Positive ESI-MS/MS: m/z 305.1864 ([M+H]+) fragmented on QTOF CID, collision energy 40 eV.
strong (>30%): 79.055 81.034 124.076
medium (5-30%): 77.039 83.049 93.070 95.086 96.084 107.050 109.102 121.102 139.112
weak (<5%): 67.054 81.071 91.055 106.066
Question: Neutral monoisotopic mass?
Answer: 304.1787
Question: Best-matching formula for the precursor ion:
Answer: C17H25N2O3+
Question: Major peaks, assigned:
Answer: 124.076 C7H10NO+, 107.050 C7H7O+, 95.086 C7H11+, 93.070 C7H9+, 83.049 C5H7O+, 81.034 C5H5O+, 79.055 C6H7+, 77.039 C6H5+
Question: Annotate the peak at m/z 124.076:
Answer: C7H10NO+
Question: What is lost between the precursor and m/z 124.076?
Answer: C10H15NO2
Question: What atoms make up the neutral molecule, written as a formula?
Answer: C17H24N2O3
Question: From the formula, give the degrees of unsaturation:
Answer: 7
Question: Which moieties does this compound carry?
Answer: urea; furan
Question: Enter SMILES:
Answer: O=C(NC1CC1c1ccco1)NC1CCOCC12CCCC2
